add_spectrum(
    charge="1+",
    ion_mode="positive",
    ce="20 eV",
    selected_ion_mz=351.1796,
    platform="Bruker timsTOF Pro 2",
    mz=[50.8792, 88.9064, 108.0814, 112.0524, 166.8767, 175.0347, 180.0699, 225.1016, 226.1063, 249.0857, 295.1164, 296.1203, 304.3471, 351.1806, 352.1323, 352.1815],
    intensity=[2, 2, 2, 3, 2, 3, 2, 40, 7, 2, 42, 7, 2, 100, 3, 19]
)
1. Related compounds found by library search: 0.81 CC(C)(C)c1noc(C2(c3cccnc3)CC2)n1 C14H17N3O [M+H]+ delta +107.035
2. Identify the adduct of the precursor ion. [M+Na]+
3. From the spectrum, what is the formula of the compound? C18H24N4O2
4. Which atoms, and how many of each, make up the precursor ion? C18H24N4NaO2+
5. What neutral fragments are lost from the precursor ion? C4H8 (butene) to 295.1164
6. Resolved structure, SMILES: n1c(C(C)(C)C)noc1C(C)Nc1cccc(N2CCCC2=O)c1
7. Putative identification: 1-(3-{[1-(3-tert-butyl-1,2,4-oxadiazol-5-yl)ethyl]amino}phenyl)pyrrolidin-2-one
